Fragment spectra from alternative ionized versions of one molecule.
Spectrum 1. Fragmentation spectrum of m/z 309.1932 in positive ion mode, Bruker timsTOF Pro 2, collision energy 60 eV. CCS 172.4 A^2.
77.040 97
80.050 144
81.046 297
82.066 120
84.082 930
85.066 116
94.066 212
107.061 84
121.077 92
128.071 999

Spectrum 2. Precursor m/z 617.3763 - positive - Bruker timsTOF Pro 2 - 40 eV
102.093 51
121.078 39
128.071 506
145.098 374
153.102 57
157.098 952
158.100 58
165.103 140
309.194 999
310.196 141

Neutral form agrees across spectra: 308.1859 from 309.1932 as [M+H]+; 308.1845 from 617.3763 as [2M+H]+.
Formula: C15H24N4O3
Fragments: from the [M+H]+ precursor, 128.071 C6H10NO2+, 94.066 C6H8N+, 84.082 C5H10N+, 81.046 C4H5N2+, 80.050 C5H6N+
Name: (2R)-2-(hydroxymethyl)-N-{[(2RS,3SR)-2-(1H-pyrazol-4-yl)oxan-3-yl]methyl}pyrrolidine-1-carboxamide
Smiles: O=C(NCC1CCCOC1c1cn[nH]c1)N1CCCC1CO
